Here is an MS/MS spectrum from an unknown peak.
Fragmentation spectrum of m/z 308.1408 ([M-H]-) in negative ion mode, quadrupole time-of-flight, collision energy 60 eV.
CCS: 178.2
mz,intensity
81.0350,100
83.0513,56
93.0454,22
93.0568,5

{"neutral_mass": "309.1477", "precursor_ion": "C18H18N3O2-", "fragments": "93.0454 C5H5N2-, 83.0513 C5H7O-, 81.0350 C5H5O-", "formula": "C18H19N3O2", "rdbe": "11", "groups": "amide, lactam, benzene ring, pyridine", "smiles": "O=C(Nc1ccncc1)C(c1ccccc1)N1CCCCC1=O"}
